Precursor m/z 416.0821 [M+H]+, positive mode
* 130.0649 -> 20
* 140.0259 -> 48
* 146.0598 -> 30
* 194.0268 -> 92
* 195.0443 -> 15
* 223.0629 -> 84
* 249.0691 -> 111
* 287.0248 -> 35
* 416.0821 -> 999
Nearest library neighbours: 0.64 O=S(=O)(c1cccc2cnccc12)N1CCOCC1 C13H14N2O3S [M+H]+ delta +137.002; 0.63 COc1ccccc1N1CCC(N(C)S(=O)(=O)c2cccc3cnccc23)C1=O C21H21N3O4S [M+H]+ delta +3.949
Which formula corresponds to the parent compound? C20H18ClN3O3S
What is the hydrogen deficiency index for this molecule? 13
Structure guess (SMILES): CN(C1CCN(c2ccccc2Cl)C1=O)S(=O)(=O)c1cccc2cnccc12
Instrument: Orbitrap ID-X
Collision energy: NCE 20
